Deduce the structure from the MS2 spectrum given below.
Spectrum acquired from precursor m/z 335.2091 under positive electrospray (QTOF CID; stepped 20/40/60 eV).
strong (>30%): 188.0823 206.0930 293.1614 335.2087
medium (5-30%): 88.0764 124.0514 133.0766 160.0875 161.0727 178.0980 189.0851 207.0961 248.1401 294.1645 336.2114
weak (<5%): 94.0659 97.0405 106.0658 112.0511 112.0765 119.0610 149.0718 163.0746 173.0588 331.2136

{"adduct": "[M+H]+", "precursor_ion": "C17H27N4O3+", "fragments": "293.1614 C14H21N4O3+, 206.0930 C10H12N3O2+, 188.0823 C10H10N3O+, 178.0980 C9H12N3O+, 161.0727 C9H9N2O+", "formula": "C17H26N4O3", "groups": "amide; aniline nitrogen; morpholine; pyrrolidine", "smiles": "CC(C)Oc1nccnc1N1CC(C)C(C(=O)N2CCOCC2)C1"}
